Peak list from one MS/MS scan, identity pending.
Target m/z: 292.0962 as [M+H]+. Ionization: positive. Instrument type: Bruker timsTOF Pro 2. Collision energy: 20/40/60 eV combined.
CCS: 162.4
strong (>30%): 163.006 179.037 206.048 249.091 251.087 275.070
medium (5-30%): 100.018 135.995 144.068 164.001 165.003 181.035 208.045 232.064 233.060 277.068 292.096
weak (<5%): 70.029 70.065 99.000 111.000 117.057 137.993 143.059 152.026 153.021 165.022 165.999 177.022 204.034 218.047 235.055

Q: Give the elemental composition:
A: C13H14ClN5O
Q: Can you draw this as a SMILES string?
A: n1cc(N2CCN(C(N)=O)CC2)nc2ccc(Cl)cc12
